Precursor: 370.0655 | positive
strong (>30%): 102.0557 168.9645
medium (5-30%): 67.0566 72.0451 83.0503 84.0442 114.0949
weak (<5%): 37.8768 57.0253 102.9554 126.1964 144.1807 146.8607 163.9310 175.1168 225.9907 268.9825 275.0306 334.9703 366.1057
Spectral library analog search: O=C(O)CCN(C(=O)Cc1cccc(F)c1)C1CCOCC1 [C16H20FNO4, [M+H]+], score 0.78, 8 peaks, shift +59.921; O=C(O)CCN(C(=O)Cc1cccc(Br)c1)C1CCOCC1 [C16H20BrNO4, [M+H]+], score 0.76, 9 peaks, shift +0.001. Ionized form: [M+H]+. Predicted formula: C16H20BrNO4. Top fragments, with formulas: 168.9645 C7H6Br+, 102.0557 C4H8NO2+, 84.0442 C4H6NO+. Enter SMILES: O=C(O)CCN(C(=O)Cc1ccc(Br)cc1)C1CCOCC1. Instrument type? Bruker timsTOF Pro 2. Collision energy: 40 eV. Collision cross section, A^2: 177.5.
